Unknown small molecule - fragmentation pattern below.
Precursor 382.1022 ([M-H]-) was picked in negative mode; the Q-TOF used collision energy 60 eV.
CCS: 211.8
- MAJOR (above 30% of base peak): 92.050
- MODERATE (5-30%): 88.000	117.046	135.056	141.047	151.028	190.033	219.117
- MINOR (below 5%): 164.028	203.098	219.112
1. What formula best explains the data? C17H16F3N3O4
2. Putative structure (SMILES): O=C(NC1CCOCC1)c1ccc(-n2ncc(C(=O)O)c2C(F)(F)F)cc1
3. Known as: 1-{4-[(oxan-4-yl)carbamoyl]phenyl}-5-(trifluoromethyl)-1H-pyrazole-4-carboxylic acid
